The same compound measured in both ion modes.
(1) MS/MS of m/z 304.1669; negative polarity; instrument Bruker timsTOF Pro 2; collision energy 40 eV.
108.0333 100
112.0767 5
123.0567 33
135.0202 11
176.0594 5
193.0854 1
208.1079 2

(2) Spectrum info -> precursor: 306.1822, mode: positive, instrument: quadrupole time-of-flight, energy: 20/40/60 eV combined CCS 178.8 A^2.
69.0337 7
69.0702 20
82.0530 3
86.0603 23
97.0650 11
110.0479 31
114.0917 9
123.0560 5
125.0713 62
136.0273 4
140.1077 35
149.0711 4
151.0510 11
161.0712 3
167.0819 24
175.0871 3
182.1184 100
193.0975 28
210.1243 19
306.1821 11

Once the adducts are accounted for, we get 305.1742 from 304.1669 as [M-H]-, 305.1749 from 306.1822 as [M+H]+.
FORMULA: C16H23N3O3
FRAGMENTS: from the [M+H]+ precursor, 193.0975 C10H13N2O2+, 182.1184 C10H16NO2+, 140.1077 C8H14NO+, 125.0713 C6H9N2O+, 110.0479 C5H6N2O+
SMILES: C1CCC(C(=O)NC(C)CC(=O)Nc2ccc(OC)nc2)C1
NAME: 3-(cyclopentylformamido)-N-(6-methoxypyridin-3-yl)butanamide
